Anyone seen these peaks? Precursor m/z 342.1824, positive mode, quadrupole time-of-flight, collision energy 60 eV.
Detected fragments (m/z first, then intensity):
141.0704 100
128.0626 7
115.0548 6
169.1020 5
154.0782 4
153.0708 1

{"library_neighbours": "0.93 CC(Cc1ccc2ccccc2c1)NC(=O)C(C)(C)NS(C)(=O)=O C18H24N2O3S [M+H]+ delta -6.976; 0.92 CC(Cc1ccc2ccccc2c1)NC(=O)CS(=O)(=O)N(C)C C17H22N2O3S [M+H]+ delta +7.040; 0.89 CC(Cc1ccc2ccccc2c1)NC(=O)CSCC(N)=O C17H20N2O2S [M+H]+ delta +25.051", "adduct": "[M+H]+", "neutral_mass": "341.1739", "candidate_formulas": "C19H23N3O3 (+3.5 ppm), C12H20FN9O2 (+8.0 ppm), C19H26ClF2N (+8.6 ppm); 41 CHNOPSFCl formulas within 10 ppm", "formula": "C19H23N3O3", "groups": "amide, benzene ring", "smiles": "CC(=O)NCC(=O)NCC(=O)NC(C)Cc1ccc2ccccc2c1"}
